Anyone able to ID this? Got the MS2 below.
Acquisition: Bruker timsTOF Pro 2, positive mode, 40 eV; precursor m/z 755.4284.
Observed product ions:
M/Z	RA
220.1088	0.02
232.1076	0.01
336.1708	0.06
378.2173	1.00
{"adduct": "[2M+H]+", "formula": "C23H27N3O2", "smiles": "Cc1ccc(C2CC(C)N(C(=O)c3cc(C(C)C)nc4onc(C)c34)C2)cc1"}
